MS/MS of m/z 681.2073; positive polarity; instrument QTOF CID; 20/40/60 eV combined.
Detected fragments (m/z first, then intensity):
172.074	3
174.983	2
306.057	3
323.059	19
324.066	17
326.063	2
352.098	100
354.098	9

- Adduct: [2M+Na]+
- Neutral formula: C18H19NO3S
- What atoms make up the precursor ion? C36H38N2NaO6S2+
- Which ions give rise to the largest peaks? 352.098 C18H19NNaO3S+; 172.074 C9H11NNaO+
- Which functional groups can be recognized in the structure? amide, alcohol, benzene ring
- Compound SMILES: CCS(=O)c1ccccc1C(=O)NC1c2ccccc2CC1O
- Molecule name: 2-(ethanesulfinyl)-N-[(1R,2S)-2-hydroxy-2,3-dihydro-1H-inden-1-yl]benzamide
